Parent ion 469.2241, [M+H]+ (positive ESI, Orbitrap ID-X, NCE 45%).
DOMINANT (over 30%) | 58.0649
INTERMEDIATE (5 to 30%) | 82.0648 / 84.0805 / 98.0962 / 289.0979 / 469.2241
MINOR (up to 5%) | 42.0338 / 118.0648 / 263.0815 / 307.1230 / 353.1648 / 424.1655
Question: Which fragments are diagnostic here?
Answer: 58.0649 = dimethyliminium
Question: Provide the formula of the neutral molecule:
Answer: C28H28N4O3
Question: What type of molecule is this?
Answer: Phenylpropanoids and polyketides / Macrolactams
Question: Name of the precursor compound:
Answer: Ruboxistaurin
Question: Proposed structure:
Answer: CN(C)CC1CCn2cc(c3ccccc32)C2=C(C(=O)NC2=O)c2cn(c3ccccc23)CCO1
